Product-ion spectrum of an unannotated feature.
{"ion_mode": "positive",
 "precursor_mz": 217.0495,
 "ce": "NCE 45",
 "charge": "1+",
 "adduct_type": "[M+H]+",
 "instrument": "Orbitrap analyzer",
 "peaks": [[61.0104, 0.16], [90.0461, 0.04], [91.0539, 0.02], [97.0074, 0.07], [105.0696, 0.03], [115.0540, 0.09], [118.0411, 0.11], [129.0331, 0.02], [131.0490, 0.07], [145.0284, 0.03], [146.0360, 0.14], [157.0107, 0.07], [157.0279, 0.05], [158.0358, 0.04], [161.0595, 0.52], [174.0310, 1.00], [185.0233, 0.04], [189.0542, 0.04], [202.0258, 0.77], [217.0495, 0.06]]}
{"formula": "C12H8O4", "smiles": "COc1c2occc2cc2ccc(=O)oc12", "name": "methoxsalen", "main_family": "Apiaceae"}
